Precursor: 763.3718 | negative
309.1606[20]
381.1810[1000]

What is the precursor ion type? [2M-H]-. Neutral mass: 382.1893. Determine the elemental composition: C22H26N2O4. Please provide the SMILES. Cc1ccc2nc(C3CC3)cc(C(=O)N(CCC(=O)O)CC3CCCO3)c2c1. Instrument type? Bruker timsTOF Pro 2. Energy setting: 20 eV. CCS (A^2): 271.2.
